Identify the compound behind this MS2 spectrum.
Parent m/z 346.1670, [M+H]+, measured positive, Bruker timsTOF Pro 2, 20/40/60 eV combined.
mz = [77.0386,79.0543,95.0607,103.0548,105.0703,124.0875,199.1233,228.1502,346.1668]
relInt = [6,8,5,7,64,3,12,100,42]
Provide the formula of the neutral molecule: C20H19N5O
Annotation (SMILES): N#Cc1c[nH]c(C(=O)N2CCc3c(ncn3CCc3ccccc3)C2)c1
